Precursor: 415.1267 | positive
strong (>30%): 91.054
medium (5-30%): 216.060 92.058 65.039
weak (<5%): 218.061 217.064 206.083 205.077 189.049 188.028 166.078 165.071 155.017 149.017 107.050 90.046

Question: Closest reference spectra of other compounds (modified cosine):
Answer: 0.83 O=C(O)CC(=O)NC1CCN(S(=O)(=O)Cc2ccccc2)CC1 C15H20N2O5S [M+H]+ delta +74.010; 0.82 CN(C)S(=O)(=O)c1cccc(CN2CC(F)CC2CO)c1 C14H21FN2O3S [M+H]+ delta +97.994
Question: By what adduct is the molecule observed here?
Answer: [M+H]+
Question: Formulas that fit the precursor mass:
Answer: C20H22N4O2S2 (+2.4 ppm), C13H24F5N2O3PS (+7.0 ppm), C20H25ClFO4P (+7.5 ppm); 226 CHNOPSFCl formulas within 10 ppm
Question: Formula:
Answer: C20H22N4O2S2
Question: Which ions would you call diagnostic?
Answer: 91.054 = benzyl/tropylium
Question: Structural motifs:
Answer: sulfonamide; thioether; benzene ring
Question: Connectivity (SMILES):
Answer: CN(C)S(=O)(=O)c1cccc(CSc2nc(C3CC3)n(-c3ccccc3)n2)c1
Question: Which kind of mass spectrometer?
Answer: Bruker timsTOF Pro 2
Question: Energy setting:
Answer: 60 eV
Question: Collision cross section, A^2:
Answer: 190.3
